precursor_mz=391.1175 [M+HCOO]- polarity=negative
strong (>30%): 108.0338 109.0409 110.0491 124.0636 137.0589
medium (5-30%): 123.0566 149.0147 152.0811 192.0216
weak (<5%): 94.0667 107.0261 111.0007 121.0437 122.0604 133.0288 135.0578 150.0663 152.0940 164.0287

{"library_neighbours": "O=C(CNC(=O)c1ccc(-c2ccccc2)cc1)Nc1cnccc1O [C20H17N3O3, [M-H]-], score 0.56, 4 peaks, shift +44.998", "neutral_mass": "346.1197", "candidate_formulas": "C17H19ClN4O2 (-1.0 ppm), C18H22N2OS2 (+5.6 ppm), C9H17F3N6O5 (-5.6 ppm), C12H25ClFN2O4P (-9.1 ppm); 84 CHNOPSFCl formulas within 10 ppm", "formula": "C17H19ClN4O2", "fragments": "152.0811 C7H10N3O-; 123.0566 C6H7N2O-; 109.0409 C5H5N2O-", "smiles": "C1c2c(c(O)nn2C)CCN1C(=O)NC1CCc2cc(Cl)ccc21", "instrument": "Bruker timsTOF Pro 2", "collision_energy": "60 eV", "ccs": "193.4"}
